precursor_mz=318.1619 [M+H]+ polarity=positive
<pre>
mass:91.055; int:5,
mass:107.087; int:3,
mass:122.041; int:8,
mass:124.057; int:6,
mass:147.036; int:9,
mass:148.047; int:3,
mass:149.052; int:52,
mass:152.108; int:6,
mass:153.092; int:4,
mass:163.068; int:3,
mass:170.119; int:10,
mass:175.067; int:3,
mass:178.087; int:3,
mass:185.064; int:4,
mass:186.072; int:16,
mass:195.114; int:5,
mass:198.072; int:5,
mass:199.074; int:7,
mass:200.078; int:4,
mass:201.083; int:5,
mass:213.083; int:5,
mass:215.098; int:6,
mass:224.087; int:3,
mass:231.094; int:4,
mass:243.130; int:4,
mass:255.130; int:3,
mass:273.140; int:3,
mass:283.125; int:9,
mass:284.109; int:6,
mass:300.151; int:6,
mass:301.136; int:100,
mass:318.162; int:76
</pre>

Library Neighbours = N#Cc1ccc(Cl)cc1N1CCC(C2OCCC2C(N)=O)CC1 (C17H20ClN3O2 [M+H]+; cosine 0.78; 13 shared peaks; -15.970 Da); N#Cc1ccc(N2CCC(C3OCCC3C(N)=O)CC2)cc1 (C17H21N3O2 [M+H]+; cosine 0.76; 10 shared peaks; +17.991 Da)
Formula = C17H20FN3O2
Fragments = 301.136 C17H18FN2O2+, 284.109 C17H15FNO2+, 283.125 C17H16FN2O+, 186.072 C12H9FN+, 170.119 C9H16NO2+, 149.052 C8H6FN2+, 147.036 C8H4FN2+, 122.041 C7H5FN+
Neutral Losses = H3N (ammonia) to 301.136
Smiles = N#Cc1cc(F)ccc1N1CCC(C2OCCC2C(N)=O)CC1
Name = (2R,3S)-2-[1-(2-cyano-4-fluorophenyl)piperidin-4-yl]oxolane-3-carboxamide
Instrument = Bruker timsTOF Pro 2
Collision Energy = 20/40/60 eV combined
Ccs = 169.2
